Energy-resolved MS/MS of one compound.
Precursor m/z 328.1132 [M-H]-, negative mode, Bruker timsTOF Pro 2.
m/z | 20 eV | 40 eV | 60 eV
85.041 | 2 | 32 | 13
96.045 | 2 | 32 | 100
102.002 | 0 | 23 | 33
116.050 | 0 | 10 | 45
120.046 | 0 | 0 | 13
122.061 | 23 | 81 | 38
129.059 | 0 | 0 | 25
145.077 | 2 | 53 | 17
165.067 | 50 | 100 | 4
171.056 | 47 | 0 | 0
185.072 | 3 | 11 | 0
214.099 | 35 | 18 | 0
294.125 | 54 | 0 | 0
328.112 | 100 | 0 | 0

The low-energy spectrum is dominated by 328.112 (C17H18N3O2S-), the high-energy spectrum by 96.045 (C5H6NO-).
Question: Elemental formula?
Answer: C17H19N3O2S
Question: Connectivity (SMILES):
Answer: CC12CCC(=O)N1C(C(=O)NCc1cc3ccccc3[nH]1)CS2
